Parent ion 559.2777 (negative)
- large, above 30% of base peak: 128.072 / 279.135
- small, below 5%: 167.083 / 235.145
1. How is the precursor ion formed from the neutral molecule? [2M-H]-
2. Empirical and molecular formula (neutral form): C14H20N2O4
3. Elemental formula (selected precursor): C28H39N4O8-
4. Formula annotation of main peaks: 279.135 C14H19N2O4-, 235.145 C13H19N2O2-, 128.072 C6H10NO2-
5. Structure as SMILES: Cc1noc(C)c1C(C)C(=O)NC(C)(C(=O)O)C1CC1
6. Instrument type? Bruker timsTOF Pro 2
7. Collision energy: stepped 20/40/60 eV
8. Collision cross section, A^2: 231.8
